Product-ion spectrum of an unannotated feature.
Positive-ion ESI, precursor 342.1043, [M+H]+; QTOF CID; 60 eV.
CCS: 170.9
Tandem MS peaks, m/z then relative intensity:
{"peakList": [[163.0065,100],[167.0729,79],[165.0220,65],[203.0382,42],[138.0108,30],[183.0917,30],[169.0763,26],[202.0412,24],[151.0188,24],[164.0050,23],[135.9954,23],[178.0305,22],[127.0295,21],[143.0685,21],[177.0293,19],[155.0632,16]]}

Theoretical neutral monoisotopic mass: 341.0965
Q: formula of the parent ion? C15H21ClN3O2S+
Fragmentation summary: 203.0382 C11H8ClN2+, 183.0917 C12H11N2+, 169.0763 C11H9N2+, 167.0729 C12H9N+, 165.0220 C8H6ClN2+, 163.0065 C8H4ClN2+, 138.0108 C7H5ClN+, 135.9954 C7H3ClN+
Which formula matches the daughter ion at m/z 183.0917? C12H11N2+
The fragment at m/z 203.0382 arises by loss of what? C4H13NO2S
Which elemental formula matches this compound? C15H20ClN3O2S
Rings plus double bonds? 7
Groups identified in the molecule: aniline nitrogen; nitrile; sulfonamide; benzene ring; piperidine; aryl chloride
Structure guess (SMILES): CCN(C1CCN(c2c(Cl)cccc2C#N)CC1)S(C)(=O)=O
